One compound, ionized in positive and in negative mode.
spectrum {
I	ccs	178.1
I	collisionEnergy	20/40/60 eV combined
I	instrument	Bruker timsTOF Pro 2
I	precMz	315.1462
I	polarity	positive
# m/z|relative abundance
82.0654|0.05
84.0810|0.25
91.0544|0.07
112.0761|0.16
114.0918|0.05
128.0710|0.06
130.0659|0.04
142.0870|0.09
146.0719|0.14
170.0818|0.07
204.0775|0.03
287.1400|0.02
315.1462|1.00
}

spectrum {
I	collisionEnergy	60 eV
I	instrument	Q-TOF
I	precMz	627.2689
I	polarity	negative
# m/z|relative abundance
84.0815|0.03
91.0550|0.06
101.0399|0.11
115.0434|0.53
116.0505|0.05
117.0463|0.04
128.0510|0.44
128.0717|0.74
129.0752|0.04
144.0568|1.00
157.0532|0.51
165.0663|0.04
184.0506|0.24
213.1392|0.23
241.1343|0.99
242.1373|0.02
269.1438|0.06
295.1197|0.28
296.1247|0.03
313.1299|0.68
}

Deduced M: 314.1389 from 315.1462 as [M+H]+; 314.1381 from 627.2689 as [2M-H]-.
{"formula": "C16H18N4O3", "fragments": "from the [M+H]+ precursor, 170.0818 C8H12NO3+, 146.0719 C8H8N3+, 142.0870 C7H12NO2+, 112.0761 C6H10NO+, 84.0810 C5H10N+", "smiles": "O=C(O)C1CCCCN1C(=O)Cn1cc(-c2ccccc2)nn1"}
